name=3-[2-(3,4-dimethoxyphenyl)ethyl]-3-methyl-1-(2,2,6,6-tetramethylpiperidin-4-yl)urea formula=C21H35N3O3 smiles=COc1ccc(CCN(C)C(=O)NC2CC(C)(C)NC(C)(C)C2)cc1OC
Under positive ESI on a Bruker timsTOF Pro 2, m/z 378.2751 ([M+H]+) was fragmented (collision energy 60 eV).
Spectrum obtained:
81.071 84
105.070 153
133.066 125
134.073 188
135.045 120
150.068 651
165.092 999
222.113 107
CCS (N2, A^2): 187.8
